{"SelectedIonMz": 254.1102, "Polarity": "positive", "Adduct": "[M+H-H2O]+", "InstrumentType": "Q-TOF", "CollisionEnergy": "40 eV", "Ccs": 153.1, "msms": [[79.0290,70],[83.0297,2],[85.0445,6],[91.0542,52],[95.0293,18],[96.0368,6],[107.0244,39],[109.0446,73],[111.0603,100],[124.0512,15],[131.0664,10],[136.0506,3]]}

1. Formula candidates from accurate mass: C12H15F2N3O2 (+0.9 ppm), C15H17N3S (-3.1 ppm), C15H14FN3O (+5.2 ppm), C8H22N3O3PS (+5.7 ppm); 18 CHNOPSFCl formulas within 10 ppm
2. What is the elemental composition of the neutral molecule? C12H15F2N3O2
3. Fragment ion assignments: 111.0603 C7H8F+; 109.0446 C7H6F+; 107.0244 C5H3N2O+; 95.0293 C6H4F+; 79.0290 C4H3N2+
4. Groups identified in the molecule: amide, alcohol
5. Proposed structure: O=C(NCC1(O)CCC(F)(F)CC1)c1cnccn1
6. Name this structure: N-[(4,4-difluoro-1-hydroxycyclohexyl)methyl]pyrazine-2-carboxamide
